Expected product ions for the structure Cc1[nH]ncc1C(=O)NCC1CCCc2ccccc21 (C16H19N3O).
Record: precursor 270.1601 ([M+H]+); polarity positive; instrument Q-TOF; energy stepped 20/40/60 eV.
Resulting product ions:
(145.102,100%) (C11H13+)
(109.041,90%) (C5H5N2O+)
(91.055,31%) (C7H7+)
(76.033,10%) (C6H4+)
(149.106,10%)
Ion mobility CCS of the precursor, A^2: 241.2
